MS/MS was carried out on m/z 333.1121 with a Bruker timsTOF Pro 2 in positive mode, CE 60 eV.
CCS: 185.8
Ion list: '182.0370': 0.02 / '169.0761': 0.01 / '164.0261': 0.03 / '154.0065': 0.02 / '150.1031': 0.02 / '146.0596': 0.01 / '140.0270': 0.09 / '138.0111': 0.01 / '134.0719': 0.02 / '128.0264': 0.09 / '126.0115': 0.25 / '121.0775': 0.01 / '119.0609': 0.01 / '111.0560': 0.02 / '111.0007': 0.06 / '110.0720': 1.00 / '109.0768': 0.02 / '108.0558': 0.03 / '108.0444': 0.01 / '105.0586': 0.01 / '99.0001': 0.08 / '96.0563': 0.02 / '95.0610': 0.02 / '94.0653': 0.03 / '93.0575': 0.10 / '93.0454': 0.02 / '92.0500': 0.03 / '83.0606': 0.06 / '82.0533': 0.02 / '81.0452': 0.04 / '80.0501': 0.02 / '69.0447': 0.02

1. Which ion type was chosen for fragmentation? [M+H]+
2. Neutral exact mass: 332.1040
3. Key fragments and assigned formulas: 140.0270 C7H7ClN+, 128.0264 C6H7ClN+, 126.0115 C6H5ClN+, 111.0007 C6H4Cl+, 110.0720 C5H8N3+, 93.0575 C6H7N+, 83.0606 C4H7N2+, 81.0452 C4H5N2+
4. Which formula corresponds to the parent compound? C16H17ClN4O2
5. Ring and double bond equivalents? 10
6. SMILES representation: Cn1cc(N2CC(C(=O)Nc3ccc(Cl)cc3)CCC2=O)cn1
7. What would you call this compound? N-(4-chlorophenyl)-1-(1-methyl-1H-pyrazol-4-yl)-6-oxopiperidine-3-carboxamide
